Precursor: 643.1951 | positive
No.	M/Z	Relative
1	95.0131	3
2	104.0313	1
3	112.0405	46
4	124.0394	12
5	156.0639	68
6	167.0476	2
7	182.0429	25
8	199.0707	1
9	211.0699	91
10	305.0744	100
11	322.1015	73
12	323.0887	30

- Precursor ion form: [2M+H]+
- What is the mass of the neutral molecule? 321.0936
- Formula: C12H14F3N3O4
- Key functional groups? amide, methoxy, urea, furan, trifluoromethyl
- Proposed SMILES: COC1(C(F)(F)F)CN(C(=O)NCc2ccc(C(N)=O)o2)C1
- MS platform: Bruker timsTOF Pro 2
- Energy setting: 40 eV
- Collision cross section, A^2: 222.3
